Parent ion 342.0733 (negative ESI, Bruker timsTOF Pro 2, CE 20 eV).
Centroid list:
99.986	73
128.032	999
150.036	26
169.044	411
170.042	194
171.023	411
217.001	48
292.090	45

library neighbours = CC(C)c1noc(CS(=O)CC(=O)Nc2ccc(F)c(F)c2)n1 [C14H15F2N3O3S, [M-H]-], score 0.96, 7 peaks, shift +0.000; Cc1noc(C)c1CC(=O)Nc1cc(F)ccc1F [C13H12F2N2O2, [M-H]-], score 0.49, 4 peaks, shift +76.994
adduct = [M-H]-
formula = C14H15F2N3O3S
fragments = 217.001 C8H5F2NO2S-, 171.023 C6H7N2O2S-, 170.042 C8H6F2NO-, 169.044 C7H9N2OS-, 128.032 C6H4F2N-, 99.986 C3H2NOS-
smiles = CC(C)c1noc(CS(=O)CC(=O)Nc2cc(F)ccc2F)n1
name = N-(2,5-difluorophenyl)-2-{[3-(propan-2-yl)-1,2,4-oxadiazol-5-yl]methanesulfinyl}acetamide
